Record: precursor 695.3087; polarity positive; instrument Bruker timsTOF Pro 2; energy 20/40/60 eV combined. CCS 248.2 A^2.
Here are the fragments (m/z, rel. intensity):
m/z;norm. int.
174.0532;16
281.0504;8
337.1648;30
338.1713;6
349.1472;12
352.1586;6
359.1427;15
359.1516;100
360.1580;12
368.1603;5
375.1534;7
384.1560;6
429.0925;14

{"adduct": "[2M+Na]+", "precursor_ion": "C38H40N8NaO4+", "formula": "C19H20N4O2", "groups": "amide, methoxy, benzene ring", "smiles": "COc1cccc(-c2ccc(CNC(=O)CCn3cncn3)cc2)c1"}
